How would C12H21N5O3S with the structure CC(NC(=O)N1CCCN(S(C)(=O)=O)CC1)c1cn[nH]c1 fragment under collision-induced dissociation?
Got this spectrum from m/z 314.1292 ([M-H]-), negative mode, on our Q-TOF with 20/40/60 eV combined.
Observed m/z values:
mz | int
----- | -----
78.9858 | 7
93.0464 | 79
93.9977 | 6
120.0132 | 6
177.0704 | 100
220.0766 | 40
CCS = 165.7
